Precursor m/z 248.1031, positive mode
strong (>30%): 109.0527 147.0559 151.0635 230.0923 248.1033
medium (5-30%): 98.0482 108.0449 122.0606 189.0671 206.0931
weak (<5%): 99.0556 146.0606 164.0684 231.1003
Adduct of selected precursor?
[M+H]+
Best-fit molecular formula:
C12H13N3O3
Note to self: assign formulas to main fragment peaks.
230.0923 C12H12N3O2+; 189.0671 C10H9N2O2+; 151.0635 C8H9NO2+; 147.0559 C8H7N2O+; 109.0527 C6H7NO+
Molecular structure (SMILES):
CC(=O)Nc1ccc(OCc2nnc(C)o2)cc1
Compound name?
N-{4-[(5-methyl-1,3,4-oxadiazol-2-yl)methoxy]phenyl}acetamide
Instrument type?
Bruker timsTOF Pro 2
Energy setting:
20 eV
CCS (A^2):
148.9
